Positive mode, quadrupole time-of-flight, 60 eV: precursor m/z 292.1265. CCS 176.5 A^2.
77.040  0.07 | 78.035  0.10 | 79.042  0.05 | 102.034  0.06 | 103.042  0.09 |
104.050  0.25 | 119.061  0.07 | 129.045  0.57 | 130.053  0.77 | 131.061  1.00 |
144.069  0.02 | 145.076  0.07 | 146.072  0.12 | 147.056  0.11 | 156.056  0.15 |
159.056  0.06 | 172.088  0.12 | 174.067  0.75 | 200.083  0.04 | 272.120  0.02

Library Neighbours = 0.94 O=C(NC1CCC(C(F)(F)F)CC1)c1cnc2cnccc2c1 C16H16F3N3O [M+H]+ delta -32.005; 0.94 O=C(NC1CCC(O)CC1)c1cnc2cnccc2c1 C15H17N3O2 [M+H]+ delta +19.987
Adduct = [M+H]+
Formula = C15H15F2N3O
Smiles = O=C(NC1CCC(F)(F)CC1)c1cnc2cnccc2c1
